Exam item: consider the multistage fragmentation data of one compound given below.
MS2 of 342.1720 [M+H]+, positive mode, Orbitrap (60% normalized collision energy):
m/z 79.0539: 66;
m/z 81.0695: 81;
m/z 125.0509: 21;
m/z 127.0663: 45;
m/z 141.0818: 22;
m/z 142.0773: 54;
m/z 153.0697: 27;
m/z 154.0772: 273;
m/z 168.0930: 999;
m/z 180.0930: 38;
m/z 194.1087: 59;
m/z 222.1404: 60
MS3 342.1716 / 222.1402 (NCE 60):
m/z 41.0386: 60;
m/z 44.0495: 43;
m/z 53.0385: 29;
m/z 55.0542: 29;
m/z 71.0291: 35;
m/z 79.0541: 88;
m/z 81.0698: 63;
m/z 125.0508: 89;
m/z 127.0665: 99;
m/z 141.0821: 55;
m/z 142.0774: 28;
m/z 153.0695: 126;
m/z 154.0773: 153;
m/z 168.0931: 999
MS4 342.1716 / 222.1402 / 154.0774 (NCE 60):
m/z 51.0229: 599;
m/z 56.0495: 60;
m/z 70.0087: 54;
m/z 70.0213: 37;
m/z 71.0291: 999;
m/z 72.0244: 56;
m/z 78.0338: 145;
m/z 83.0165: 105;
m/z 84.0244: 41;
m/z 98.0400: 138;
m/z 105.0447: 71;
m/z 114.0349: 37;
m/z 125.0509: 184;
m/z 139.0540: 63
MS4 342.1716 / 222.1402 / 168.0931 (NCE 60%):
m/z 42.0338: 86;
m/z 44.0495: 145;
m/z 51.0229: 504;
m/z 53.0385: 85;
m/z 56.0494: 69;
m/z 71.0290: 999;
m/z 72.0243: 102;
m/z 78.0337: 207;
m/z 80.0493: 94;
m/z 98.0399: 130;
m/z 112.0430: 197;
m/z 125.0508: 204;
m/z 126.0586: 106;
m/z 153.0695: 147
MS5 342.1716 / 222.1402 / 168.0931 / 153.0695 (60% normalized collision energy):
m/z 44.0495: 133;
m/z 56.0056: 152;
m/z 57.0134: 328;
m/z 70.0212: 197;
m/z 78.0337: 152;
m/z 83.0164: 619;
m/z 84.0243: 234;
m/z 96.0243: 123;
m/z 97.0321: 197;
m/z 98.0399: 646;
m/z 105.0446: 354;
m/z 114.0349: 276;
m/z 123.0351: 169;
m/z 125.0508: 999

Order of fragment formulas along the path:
C18H21FN5O+, minus C6H4N2O gives C12H17FN3+, minus C5H8 gives C7H9FN3+
C18H21FN5O+, minus C6H4N2O gives C12H17FN3+, minus C4H6 gives C8H11FN3+, minus CH3 gives C7H8FN3+
1. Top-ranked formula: C18H20FN5O
2. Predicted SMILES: CCc1ncnc(N2CCCC(COc3cc(C#N)ccn3)C2)c1F
